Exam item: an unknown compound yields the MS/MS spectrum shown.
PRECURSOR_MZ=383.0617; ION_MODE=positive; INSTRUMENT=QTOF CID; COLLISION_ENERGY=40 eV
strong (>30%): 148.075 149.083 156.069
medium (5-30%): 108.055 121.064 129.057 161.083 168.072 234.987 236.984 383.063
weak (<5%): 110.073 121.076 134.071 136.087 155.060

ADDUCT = [M+H]+
PRECURSOR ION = C17H16BrN6+
FORMULA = C17H15BrN6
RDBE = 13
SMILES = Cc1n[nH]c2ncc(NCc3c[nH]nc3-c3ccc(Br)cc3)cc12
